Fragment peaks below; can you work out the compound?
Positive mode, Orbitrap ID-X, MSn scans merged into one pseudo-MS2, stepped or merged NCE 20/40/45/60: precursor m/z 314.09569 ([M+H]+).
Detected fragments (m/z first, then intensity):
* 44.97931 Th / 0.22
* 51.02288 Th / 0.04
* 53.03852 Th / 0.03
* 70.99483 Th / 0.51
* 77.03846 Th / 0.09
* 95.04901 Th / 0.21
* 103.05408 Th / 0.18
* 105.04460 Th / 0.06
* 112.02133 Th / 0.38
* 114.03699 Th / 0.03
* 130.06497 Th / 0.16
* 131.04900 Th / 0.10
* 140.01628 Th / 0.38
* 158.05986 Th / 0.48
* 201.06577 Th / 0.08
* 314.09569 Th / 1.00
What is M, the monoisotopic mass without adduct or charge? 313.0885
Report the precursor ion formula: C16H16N3O2S+
Assigned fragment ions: 158.05986 C10H8NO+, 140.01628 C6H6NOS+, 112.02133 C5H6NS+
What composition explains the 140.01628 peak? C6H6NOS+
Which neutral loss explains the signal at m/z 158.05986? C6H8N2OS
Determine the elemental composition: C16H15N3O2S
RDBE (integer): 11
Detected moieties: amide, pyridine, furan, thiazole
Tentative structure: Cc1nc(C)c(C(=O)NCc2ccc(-c3ccco3)nc2)s1
